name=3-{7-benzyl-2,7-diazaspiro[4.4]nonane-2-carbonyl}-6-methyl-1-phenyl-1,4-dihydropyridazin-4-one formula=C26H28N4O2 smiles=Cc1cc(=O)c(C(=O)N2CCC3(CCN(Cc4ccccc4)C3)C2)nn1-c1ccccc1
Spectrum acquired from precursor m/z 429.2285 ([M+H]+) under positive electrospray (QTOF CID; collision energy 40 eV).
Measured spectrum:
high [30-100%]: 429.230 [C26H29N4O2+], 91.055 [C7H7+], 213.067 [C12H9N2O2+], 337.167 [C19H21N4O2+], 185.072 [C11H9N2O+], 215.083 [C12H11N2O2+], 200.145 [C14H18N+]
mid [5-30%]: 242.093 [C13H12N3O2+]
Collision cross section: 209.6
